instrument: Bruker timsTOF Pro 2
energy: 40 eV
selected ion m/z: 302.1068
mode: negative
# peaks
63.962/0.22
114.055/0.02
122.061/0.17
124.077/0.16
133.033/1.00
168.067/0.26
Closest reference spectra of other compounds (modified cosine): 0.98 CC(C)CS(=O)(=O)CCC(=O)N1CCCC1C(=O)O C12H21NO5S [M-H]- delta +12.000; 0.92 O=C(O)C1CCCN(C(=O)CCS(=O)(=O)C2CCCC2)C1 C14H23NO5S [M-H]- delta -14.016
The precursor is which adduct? [M-H]-
exact_mass_neutral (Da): 303.1140
State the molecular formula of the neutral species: C13H21NO5S
Which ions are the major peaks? 168.067 C8H10NO3-; 133.033 C5H9O2S-; 63.962 O2S-
Output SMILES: O=C(O)C1CCCN1C(=O)CCS(=O)(=O)C1CCCC1
